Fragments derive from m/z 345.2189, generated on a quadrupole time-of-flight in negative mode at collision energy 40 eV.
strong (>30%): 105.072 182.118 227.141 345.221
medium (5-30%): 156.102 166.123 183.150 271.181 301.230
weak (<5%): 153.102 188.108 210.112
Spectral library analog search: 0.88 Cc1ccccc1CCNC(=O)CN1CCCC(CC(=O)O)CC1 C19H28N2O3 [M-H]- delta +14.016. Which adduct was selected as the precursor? [M-H]-. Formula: C20H30N2O3. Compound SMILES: Cc1ccccc1CCNC(=O)C(C)N1CCCC(CCC(=O)O)C1.
